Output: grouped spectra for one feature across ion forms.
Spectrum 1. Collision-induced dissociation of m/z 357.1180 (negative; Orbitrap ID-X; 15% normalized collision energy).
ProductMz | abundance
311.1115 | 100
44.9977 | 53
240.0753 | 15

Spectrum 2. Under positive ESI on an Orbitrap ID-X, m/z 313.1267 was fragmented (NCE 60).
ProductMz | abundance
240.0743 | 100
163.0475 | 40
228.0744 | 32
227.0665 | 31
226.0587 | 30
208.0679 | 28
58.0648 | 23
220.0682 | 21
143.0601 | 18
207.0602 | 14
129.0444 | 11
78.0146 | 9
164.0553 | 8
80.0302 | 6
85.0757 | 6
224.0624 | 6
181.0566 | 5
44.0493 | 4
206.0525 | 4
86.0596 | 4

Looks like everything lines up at 312.1198 from 357.1180 as [M+HCOO]-, 312.1194 from 313.1267 as [M+H]+ neutral.
State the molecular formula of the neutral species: C14H15F3N4O
Label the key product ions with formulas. from the [M+H]+ precursor, 240.0743 C11H9F3N3+, 228.0744 C10H9F3N3+, 226.0587 C10H7F3N3+, 208.0679 C10H8F2N3+, 58.0648 C3H8N+
What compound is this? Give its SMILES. C(C(=O)NCC)N(C)c1nc(C(F)(F)F)nc2ccccc12
